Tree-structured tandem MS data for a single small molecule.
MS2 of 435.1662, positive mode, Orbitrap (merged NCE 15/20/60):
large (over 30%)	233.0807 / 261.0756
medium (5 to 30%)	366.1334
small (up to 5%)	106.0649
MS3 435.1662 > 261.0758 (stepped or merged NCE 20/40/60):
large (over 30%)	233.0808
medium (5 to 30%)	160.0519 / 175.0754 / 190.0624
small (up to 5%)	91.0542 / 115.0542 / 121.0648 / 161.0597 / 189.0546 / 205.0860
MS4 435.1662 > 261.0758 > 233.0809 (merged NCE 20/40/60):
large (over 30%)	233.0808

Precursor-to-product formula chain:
C23H23N4O5+ -(C9H10N4)-> C14H13O5+ -(CO)-> C13H13O4+
Adduct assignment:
[M+H]+
Composition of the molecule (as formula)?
C23H22N4O5
Assigned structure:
COc1cc(OC)c2c(C)c(CC(=O)Nc3ccc(Cn4cncn4)cc3)c(=O)oc2c1
